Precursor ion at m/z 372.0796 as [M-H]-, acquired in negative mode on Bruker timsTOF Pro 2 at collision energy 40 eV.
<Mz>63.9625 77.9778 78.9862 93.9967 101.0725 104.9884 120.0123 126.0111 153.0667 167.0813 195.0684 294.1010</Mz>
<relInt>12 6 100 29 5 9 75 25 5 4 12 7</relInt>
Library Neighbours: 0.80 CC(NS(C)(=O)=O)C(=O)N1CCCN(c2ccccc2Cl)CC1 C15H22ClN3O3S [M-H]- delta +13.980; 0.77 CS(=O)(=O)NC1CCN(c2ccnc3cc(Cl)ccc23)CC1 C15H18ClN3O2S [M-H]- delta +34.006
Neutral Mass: 373.0863
Formula: C15H20ClN3O4S
Smiles: c1cccc(N2CCC(N(C)C(=O)C(C)NS(C)(=O)=O)C2=O)c1Cl
